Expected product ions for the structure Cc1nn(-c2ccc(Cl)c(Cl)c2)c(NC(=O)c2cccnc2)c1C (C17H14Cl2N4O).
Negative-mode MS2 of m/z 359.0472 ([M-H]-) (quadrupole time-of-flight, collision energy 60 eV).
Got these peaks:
* 78.034: 1.000 (C5H4N-)
* 91.030: 0.043 (C5H3N2-)
* 124.980: 0.225
* 136.051: 0.109 (C6H6N3O-)
* 146.036: 0.151
* 148.989: 0.035
* 159.972: 0.069
* 160.956: 0.303
* 175.005: 0.039
* 184.968: 0.129
* 194.036: 0.098
* 203.001: 0.041
* 208.967: 0.047
* 217.019: 0.053
* 228.001: 0.043
* 229.005: 0.178
* 238.982: 0.033
* 252.994: 0.388 (C11H7Cl2N2O-)
* 264.984: 0.077 (C11H5Cl2N3O-)
* 307.038: 0.040 (C16H8ClN4O-)
Collision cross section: 184.3
